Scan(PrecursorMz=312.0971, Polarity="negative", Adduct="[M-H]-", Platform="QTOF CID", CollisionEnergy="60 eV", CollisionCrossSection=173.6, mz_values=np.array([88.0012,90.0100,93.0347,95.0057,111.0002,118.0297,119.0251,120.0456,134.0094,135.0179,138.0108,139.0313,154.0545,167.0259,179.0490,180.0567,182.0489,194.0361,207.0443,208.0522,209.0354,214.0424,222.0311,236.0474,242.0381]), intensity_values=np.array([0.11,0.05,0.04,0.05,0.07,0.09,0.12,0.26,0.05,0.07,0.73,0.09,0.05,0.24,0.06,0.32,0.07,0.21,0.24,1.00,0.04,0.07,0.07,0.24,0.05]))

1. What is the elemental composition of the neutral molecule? C14H14F3N3O2
2. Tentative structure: c1cc(C(C)NC(=O)c2nc[nH]c2C(F)(F)F)ccc1OC
